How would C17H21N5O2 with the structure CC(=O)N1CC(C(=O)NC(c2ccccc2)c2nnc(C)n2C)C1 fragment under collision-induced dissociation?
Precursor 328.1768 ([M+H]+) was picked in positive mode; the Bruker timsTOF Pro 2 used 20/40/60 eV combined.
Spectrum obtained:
186.103 100 C11H12N3+
98.072 97 C4H8N3+
328.177 77 C17H22N5O2+
106.065 71 C7H8N+
164.082 42 C8H10N3O+
117.058 33 C8H7N+
126.055 29 C6H8NO2+
269.140 26 C15H17N4O+
84.045 25 C4H6NO+
231.113 19 C13H15N2O2+
190.087 19
91.055 16 C7H7+
Ion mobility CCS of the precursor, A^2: 175.1
